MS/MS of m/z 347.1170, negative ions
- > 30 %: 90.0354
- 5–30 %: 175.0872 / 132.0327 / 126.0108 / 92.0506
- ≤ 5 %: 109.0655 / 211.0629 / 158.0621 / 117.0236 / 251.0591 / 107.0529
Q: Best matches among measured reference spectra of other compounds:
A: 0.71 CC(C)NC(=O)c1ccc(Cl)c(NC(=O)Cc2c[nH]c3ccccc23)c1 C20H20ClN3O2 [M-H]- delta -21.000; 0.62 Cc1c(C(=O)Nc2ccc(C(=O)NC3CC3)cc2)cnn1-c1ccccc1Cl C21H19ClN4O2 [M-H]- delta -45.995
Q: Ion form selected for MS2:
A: [M-H]-
Q: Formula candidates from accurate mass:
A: C18H21ClN2O3 (+0.6 ppm), C9H25N4O6PS (+3.0 ppm), C11H26ClN2O6P (+7.4 ppm); 88 CHNOPSFCl formulas within 10 ppm
Q: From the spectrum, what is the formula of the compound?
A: C18H21ClN2O3
Q: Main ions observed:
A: 211.0629 C10H12ClN2O-; 175.0872 C10H11N2O-; 132.0327 C7H4N2O-; 126.0108 C6H5ClN-; 109.0655 C7H9O-; 92.0506 C6H6N-; 90.0354 C6H4N-
Q: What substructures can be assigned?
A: amide, benzene ring, furan, aryl chloride
Q: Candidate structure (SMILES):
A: CCCNC(=O)c1ccc(NC(=O)c2c(C)oc(C)c2C)cc1Cl
Q: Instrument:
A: Bruker timsTOF Pro 2
Q: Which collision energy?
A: 60 eV
Q: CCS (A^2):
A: 193.2
